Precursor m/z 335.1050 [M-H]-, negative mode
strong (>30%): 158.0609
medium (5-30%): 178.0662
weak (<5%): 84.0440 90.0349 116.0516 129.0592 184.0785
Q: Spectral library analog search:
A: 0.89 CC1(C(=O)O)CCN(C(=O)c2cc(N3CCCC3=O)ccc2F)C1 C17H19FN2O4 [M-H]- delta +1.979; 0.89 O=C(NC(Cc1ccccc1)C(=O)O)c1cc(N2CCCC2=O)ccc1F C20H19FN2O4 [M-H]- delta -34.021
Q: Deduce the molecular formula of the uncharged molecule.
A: C16H17FN2O5
Q: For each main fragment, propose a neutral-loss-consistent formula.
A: 158.0609 C10H8NO-
Q: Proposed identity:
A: 4-[2-fluoro-5-(2-oxopyrrolidin-1-yl)benzoyl]morpholine-3-carboxylic acid
Q: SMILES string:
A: O=C(O)C1COCCN1C(=O)c1cc(N2CCCC2=O)ccc1F
Q: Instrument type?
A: Bruker timsTOF Pro 2
Q: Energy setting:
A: 60 eV
Q: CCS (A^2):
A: 183.6
